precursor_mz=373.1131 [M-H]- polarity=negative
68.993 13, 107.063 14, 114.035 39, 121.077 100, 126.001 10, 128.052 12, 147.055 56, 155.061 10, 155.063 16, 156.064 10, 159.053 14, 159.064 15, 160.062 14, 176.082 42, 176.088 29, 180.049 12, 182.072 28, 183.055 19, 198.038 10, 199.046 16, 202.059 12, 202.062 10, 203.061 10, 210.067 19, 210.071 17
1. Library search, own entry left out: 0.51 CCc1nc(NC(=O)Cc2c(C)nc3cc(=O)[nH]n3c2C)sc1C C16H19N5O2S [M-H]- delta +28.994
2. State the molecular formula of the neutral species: C15H17F3N4O4
3. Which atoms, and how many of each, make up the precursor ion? C15H16F3N4O4-
4. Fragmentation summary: 202.062 C10H8N3O2-; 198.038 C6H7F3NO3-; 180.049 C6H8F2NO3-; 176.082 C9H10N3O-; 147.055 C8H7N2O-
5. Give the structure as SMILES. COC(=O)C(CC(F)(F)F)NC(=O)Cc1c(C)nc2cc(=O)[nH]n2c1C
6. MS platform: Bruker timsTOF Pro 2
7. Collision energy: 60 eV
8. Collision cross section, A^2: 180.7
